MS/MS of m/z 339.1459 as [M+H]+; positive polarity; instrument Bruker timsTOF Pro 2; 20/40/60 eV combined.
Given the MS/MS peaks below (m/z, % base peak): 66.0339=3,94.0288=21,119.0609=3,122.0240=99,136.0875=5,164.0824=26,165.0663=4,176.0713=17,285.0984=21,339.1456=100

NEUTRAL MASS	338.1379
FORMULA	C18H18N4O3
SMILES	N(C(=O)c1ccc(OCC2CC2)nc1)c1cc(-c2ccco2)nn1C
NAME	6-(cyclopropylmethoxy)-N-[3-(furan-2-yl)-1-methyl-1H-pyrazol-5-yl]pyridine-3-carboxamide
